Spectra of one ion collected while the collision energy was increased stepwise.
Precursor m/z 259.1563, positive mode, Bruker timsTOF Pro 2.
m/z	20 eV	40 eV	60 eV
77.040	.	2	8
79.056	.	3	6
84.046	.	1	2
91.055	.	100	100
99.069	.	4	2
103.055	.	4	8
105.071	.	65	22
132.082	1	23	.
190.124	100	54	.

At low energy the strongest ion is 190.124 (C12H16NO+), but at high energy 91.055 (C7H7+) outgrows it.
Adduct: [M+H]+
Fragments: 190.124 C12H16NO+, 132.082 C9H10N+, 105.071 C8H9+, 91.055 C7H7+
Formula: C14H18N4O
Smiles: CC(Cn1cncn1)NC(=O)CCc1ccccc1
Name: 3-phenyl-N-[1-(1H-1,2,4-triazol-1-yl)propan-2-yl]propanamide
